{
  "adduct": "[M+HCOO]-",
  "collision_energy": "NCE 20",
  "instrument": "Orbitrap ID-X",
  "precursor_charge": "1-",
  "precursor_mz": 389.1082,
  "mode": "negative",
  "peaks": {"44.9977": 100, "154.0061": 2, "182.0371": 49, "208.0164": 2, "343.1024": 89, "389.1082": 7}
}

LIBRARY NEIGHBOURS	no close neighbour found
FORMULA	C16H19ClF2N2O2
PRECURSOR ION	C17H20ClF2N2O4-
GROUPS	urea; benzene ring; aryl chloride
SMILES	C1CC(NC(=O)NC2CCOc3c(Cl)cccc32)CCC1(F)F
